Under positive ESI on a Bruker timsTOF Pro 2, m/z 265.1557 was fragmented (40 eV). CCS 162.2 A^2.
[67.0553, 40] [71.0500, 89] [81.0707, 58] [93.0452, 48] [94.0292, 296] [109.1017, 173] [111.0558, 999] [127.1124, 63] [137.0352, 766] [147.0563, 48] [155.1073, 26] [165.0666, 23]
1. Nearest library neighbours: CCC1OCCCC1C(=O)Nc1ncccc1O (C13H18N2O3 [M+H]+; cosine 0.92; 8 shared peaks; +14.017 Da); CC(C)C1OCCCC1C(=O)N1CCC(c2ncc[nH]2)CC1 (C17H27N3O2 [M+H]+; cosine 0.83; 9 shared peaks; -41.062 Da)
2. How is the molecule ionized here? [M+H]+
3. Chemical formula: C14H20N2O3
4. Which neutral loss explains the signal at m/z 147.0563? C6H14O2
5. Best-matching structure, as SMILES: CC(C)C1OCCCC1C(=O)Nc1ncccc1O
6. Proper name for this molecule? N-(3-hydroxypyridin-2-yl)-2-(propan-2-yl)oxane-3-carboxamide
